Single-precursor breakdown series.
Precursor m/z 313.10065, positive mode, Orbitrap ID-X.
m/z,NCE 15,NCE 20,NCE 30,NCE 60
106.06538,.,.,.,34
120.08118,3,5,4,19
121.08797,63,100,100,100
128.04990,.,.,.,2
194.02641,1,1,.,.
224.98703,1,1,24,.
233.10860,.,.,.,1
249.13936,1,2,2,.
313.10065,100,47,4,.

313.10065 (C17H17N2O2S+) is most intense at low collision energy but is overtaken by 121.08797 (C8H11N+) at high collision energy.
- Which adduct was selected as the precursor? [M+H]+
- Determine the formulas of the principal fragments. 121.08797 C8H11N+, 120.08118 C8H10N+, 106.06538 C7H8N+
- Formula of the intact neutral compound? C17H16N2O2S
- Compound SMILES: Cc1ccc(NS(=O)(=O)c2cccc3cccnc23)c(C)c1
